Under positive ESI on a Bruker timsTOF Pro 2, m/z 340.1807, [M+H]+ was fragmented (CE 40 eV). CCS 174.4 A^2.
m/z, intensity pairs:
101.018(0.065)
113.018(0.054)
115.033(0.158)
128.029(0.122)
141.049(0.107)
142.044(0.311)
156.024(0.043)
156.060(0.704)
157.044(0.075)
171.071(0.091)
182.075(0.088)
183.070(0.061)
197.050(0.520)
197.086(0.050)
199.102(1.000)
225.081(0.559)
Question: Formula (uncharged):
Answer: C15H25N5O2S
Question: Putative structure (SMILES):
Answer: CCOC1CC(NC(=O)N2CCCN(c3nc(C)ns3)CC2)C1
